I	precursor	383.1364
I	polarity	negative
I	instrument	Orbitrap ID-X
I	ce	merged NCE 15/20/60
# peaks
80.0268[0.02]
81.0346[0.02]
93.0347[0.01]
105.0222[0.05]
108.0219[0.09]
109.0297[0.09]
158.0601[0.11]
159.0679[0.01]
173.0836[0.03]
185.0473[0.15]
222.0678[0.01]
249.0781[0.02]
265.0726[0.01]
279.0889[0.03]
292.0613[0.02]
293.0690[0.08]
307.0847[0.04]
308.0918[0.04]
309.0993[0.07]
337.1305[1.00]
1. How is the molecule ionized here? [M+HCOO]-
2. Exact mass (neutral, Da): 338.1379
3. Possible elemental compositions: C18H18N4O3 (+0.9 ppm), C10H19F5N4O3 (+1.4 ppm), C13H21F3N4OS (-1.8 ppm), C12H19N8O2P (+4.0 ppm); 27 CHNOPSFCl formulas within 5 ppm
4. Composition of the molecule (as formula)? C18H18N4O3
5. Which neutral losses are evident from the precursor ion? CH2O2 (formic acid from the adduct) to 337.1305
6. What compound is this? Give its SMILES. CCOc1ccc(C(=O)Nc2cccc(-c3ncn[nH]3)c2)cc1OC
